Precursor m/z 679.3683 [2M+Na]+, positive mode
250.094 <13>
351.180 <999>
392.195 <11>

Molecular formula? C18H24N4O2. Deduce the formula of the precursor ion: C36H48N8NaO4+. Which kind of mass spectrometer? Bruker timsTOF Pro 2. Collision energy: 20 eV. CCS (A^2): 250.7.
